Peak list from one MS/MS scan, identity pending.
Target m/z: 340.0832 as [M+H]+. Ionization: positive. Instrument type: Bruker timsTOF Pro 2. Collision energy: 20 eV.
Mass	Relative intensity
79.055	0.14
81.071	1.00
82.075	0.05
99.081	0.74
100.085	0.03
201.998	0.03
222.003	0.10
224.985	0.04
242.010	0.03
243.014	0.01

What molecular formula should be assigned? C13H16F3NO4S. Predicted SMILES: O=S(=O)(NC1CCCOCC1)c1ccccc1OC(F)(F)F.
